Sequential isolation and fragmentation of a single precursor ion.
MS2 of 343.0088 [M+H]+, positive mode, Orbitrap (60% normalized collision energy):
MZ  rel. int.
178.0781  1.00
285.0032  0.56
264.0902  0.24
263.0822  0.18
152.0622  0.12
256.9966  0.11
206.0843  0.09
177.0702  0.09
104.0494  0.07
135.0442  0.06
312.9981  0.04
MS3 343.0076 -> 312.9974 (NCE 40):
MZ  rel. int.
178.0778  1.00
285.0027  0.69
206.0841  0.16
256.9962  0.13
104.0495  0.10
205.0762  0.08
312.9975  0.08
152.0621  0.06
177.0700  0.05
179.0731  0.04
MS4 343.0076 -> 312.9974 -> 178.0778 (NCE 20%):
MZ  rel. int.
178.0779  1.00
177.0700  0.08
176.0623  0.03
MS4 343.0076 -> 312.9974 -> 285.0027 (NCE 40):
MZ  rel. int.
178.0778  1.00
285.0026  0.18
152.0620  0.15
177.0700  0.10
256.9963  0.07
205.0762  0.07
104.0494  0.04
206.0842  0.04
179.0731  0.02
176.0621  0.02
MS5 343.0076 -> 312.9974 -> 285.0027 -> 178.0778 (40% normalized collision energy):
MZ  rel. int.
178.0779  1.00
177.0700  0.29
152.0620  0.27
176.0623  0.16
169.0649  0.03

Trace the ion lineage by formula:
C16H12BrN2O2+ -(CH2O)-> C15H10BrN2O+ -(CO)-> C14H10BrN2+
- Molecular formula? C16H11BrN2O2
- What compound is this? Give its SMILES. c1c(-c2cccc(Br)c2)n[nH]c1-c1ccc2c(c1)OCO2
